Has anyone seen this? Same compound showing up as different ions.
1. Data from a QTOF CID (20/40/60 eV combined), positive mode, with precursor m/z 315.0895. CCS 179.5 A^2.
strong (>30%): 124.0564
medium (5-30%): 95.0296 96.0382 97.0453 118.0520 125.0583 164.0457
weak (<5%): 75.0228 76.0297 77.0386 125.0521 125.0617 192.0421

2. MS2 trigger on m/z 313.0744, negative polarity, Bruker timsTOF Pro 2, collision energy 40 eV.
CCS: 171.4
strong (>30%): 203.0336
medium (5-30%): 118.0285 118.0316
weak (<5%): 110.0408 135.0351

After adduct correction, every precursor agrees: 314.0822 from 315.0895 as [M+H]+, 314.0817 from 313.0744 as [M-H]-.
1. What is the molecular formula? C15H11FN4O3
2. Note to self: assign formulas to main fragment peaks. from the [M+H]+ precursor, 164.0457 C7H6N3O2+, 124.0564 C7H7FN+, 97.0453 C6H6F+, 95.0296 C6H4F+, 75.0228 C6H3+
3. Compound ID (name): 3-fluoro-N-{[3-(3-nitrophenyl)-1,2,4-oxadiazol-5-yl]methyl}aniline
4. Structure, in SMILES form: O=[N+]([O-])c1cccc(-c2noc(CNc3cccc(F)c3)n2)c1
